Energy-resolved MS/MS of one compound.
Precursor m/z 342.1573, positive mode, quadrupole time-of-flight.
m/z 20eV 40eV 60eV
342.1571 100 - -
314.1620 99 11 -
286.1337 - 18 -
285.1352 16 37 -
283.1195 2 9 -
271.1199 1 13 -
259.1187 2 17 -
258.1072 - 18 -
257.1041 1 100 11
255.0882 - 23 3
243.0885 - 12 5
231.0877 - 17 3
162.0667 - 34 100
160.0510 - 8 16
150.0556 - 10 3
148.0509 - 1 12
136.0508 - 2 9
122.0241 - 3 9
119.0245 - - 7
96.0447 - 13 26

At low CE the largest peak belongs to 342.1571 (C17H20N5O3+); by high CE, 162.0667 (C8H8N3O+) is largest.
Q: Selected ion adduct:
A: [M+H]+
Q: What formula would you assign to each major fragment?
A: 314.1620 C16H20N5O2+, 285.1352 C15H17N4O2+, 271.1199 C14H15N4O2+, 259.1187 C13H15N4O2+, 257.1041 C13H13N4O2+, 255.0882 C13H11N4O2+, 243.0885 C12H11N4O2+, 231.0877 C11H11N4O2+
Q: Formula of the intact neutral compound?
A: C17H19N5O3
Q: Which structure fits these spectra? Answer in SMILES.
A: O=C1CN(c2ccc(NC(=O)c3coc(C4CCC4)n3)cn2)CCN1
